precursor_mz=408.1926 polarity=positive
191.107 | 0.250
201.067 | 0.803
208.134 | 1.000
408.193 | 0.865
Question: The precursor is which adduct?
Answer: [M+H]+
Question: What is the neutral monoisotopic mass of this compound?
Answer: 407.1845
Question: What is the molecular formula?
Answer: C23H25N3O4
Question: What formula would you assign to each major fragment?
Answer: 208.134 C12H18NO2+; 201.067 C11H9N2O2+; 191.107 C12H15O2+
Question: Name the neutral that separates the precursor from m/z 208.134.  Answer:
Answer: C11H8N2O2
Question: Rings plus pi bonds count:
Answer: 13
Question: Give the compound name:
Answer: 2-{3-[2-(3,4-dimethoxyphenyl)pyrrolidin-1-yl]-3-oxopropyl}-3,4-dihydroquinazolin-4-one
Question: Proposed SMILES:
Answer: c1(OC)ccc(C2CCCN2C(=O)CCc2nc(=O)c3ccccc3[nH]2)cc1OC
Question: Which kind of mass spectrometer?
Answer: Bruker timsTOF Pro 2
Question: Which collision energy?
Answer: 20 eV
Question: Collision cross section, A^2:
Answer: 201.9
